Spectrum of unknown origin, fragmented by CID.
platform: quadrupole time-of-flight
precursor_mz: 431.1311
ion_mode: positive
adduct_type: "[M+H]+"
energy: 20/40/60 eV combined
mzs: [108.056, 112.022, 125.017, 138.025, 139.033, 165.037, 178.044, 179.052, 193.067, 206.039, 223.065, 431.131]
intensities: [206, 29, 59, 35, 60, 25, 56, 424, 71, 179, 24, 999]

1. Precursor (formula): C21H24ClN4O2S+
2. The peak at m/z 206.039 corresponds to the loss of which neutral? C12H16ClNO
3. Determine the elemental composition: C21H23ClN4O2S
4. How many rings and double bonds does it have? 12
5. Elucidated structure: Cc1nc(-c2cnn(C)c2)sc1C(=O)NCC1(c2cccc(Cl)c2)CCOCC1
